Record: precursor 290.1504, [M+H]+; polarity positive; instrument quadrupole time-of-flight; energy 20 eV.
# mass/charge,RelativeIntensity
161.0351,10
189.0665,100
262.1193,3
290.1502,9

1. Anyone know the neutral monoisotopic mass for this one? 289.1426
2. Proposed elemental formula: C15H19N3O3
3. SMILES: CCOc1nc2ccc(C(=O)NCC3CCCO3)cc2[nH]1
